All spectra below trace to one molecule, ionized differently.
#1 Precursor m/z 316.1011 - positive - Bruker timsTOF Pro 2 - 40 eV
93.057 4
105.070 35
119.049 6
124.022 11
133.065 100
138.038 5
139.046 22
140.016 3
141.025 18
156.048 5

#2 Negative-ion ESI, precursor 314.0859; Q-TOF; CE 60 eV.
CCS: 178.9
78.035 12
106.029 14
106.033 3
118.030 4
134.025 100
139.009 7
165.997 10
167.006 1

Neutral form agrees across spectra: 315.0938 from 316.1011 as [M+H]+, 315.0932 from 314.0859 as [M-H]-.
FORMULA: C17H17NO3S
FRAGMENTS: from the [M-H]- precursor, 165.997 C7H4NO2S-; 139.009 C6H5NOS-; 118.030 C7H4NO-
SMILES: CS(=O)c1ccc(NC(=O)C2CCOc3ccccc32)cc1
